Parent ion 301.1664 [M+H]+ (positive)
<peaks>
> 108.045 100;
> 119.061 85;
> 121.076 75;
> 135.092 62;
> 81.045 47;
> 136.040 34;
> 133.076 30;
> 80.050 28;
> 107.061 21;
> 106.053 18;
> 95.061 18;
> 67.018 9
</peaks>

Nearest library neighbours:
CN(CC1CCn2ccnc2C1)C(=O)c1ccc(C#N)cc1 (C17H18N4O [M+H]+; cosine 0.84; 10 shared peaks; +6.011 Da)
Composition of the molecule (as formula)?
C16H20N4O2
Top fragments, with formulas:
121.076 C7H9N2+, 119.061 C7H7N2+, 108.045 C6H6NO+
Tentative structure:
n1c(C)cc(C(=O)N(C)CC2CCc3nccn3C2)cc1O
Instrument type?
Bruker timsTOF Pro 2
CE:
60 eV
Collision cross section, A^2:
171.1
